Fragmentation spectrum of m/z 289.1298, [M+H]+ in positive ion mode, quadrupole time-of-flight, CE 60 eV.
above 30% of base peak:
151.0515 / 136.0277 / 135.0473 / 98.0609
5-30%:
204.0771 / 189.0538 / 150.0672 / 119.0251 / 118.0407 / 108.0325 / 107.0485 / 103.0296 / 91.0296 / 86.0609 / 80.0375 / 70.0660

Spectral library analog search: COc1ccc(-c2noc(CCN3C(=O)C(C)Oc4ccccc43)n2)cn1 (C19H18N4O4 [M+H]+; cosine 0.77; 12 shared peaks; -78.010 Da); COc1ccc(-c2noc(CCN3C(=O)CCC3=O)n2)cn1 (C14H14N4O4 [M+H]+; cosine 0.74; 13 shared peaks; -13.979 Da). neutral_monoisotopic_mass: 288.1222. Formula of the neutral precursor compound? C14H16N4O3. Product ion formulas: 151.0515 C7H7N2O2+; 150.0672 C7H8N3O+; 136.0277 C6H4N2O2+; 108.0325 C5H4N2O+; 98.0609 C5H8NO+. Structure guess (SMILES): COc1ccc(-c2noc(CCN3CCCC3=O)n2)cn1. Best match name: 1-{2-[3-(6-methoxypyridin-3-yl)-1,2,4-oxadiazol-5-yl]ethyl}pyrrolidin-2-one.
